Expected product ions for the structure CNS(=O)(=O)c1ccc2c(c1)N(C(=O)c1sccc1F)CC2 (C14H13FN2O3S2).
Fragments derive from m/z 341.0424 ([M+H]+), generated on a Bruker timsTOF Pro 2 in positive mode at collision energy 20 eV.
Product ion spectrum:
s, > 30 % | 246.039 [C13H9FNOS+]
m, 5–30 % | 226.033 [C13H8NOS+]; 248.038; 310.000 [C13H9FNO3S2+]; 341.043 [C14H14FN2O3S2+]
w, ≤ 5 % | 312.016 [C13H11FNO3S2+]
CCS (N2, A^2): 175.4
